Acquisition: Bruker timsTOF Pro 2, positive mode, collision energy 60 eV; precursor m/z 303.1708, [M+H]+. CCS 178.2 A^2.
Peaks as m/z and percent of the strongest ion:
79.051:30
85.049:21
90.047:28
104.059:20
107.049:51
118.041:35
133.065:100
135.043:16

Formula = C17H22N2O3
Smiles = COc1ccc(-c2cnc(CN3CCOCC3(C)C)o2)cc1
